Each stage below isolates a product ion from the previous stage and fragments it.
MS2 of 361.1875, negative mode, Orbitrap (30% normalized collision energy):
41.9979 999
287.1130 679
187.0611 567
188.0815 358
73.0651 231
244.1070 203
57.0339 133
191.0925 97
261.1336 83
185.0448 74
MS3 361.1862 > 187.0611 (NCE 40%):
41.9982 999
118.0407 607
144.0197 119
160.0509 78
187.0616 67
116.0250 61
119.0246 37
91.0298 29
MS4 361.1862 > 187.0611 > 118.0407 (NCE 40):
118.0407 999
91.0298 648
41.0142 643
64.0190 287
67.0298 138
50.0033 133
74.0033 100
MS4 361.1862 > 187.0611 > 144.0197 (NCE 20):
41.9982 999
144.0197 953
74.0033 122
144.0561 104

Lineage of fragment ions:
C18H25N4O4- -(C9H18O3)-> C9H7N4O- -(C3H3NO)-> C6H4N3-
C18H25N4O4- -(C9H18O3)-> C9H7N4O- -(C2H5N)-> C7H2N3O-
adduct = [M-H]-
formula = C18H26N4O4
smiles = CC(C)C(=O)Nc1ncccc1C(=O)NC1CN(C(=O)OC(C)(C)C)C1
name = tert-butyl 3-[2-(2-methylpropanamido)pyridine-3-amido]azetidine-1-carboxylate
